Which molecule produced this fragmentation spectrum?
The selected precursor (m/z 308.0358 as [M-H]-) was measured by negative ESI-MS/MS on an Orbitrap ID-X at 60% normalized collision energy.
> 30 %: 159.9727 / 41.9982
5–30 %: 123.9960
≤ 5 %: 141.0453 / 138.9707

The [M-H]- assignment implies a neutral mass of 308.0358 + 1.0073 = 309.0431 Da.
Accurate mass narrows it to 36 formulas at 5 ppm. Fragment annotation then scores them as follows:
C12H9ClFN5O2 +0.6 ppm, 100%
C14H13Cl2N3O -1.6 ppm, 100%
C15H8ClN5O +4.3 ppm, 100%
C14H8N5O2P +4.9 ppm, 100%
No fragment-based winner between C14H13Cl2N3O and C15H8ClN5O; C14H13Cl2N3O is assigned (-1.6 ppm, RDBE 9).
Fragment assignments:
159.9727 C6H4Cl2N-, loss of C8H8N2O
123.9960 C6H3ClN-, loss of C8H9ClN2O
41.9982 CNO-, loss of C13H12Cl2N2; cyanate
We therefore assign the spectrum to O=C(NCCc1ccncc1)Nc1ccc(Cl)c(Cl)c1, a compound of formula C14H13Cl2N3O.
